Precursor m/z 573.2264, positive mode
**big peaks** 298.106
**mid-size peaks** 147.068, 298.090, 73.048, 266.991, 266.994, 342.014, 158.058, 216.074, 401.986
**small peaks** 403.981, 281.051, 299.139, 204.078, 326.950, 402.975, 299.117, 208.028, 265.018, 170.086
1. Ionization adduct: [2M+Na]+
2. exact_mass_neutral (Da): 275.1182
3. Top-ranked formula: C13H14FN5O
4. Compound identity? 3-cyclopropyl-1-{[3-(4-fluorophenyl)-1H-1,2,4-triazol-5-yl]methyl}urea
5. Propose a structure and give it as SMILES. c1cc(-c2n[nH]c(CNC(=O)NC3CC3)n2)ccc1F
6. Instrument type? Bruker timsTOF Pro 2
7. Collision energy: 60 eV
8. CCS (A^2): 229.2
